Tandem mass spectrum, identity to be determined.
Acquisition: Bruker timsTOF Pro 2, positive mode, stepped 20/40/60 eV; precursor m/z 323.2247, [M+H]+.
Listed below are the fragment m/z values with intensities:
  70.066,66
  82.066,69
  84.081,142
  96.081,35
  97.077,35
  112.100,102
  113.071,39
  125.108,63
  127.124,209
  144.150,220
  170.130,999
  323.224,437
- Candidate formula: C17H27FN4O
- Structural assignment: Cc1cc(F)ccc1CCNC(=O)NCC1CN(C)CCN1C
